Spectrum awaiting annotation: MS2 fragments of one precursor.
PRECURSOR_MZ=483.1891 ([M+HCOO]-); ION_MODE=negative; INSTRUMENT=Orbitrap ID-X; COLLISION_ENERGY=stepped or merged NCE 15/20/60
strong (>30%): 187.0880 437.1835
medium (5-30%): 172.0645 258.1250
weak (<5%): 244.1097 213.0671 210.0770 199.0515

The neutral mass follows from [M+HCOO]- as 483.1891 - 44.9982 = 438.1909 Da.
Formula: C23H26N4O5, +1.3 ppm, RDBE 13 (one of 88 candidates at 5 ppm).
Going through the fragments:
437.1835 C23H25N4O5-, loss of formic acid from the adduct (CH2O2)
258.1250 C14H16N3O2-, loss of C10H11NO5
244.1097 C13H14N3O2-, loss of C11H13NO5
187.0880 C11H11N2O-, loss of C13H16N2O6
172.0645 C10H8N2O-, loss of C14H19N2O6
Verdict: 3-(4-{[(3,5-DIMETHOXYPHENYL)CARBAMOYL]METHYL}-3-OXO-3,4-DIHYDROQUINOXALIN-2-YL)-N-ETHYLPROPANAMIDE, formula C23H26N4O5, SMILES CCNC(=O)CCc1nc2ccccc2n(CC(=O)Nc2cc(OC)cc(OC)c2)c1=O.
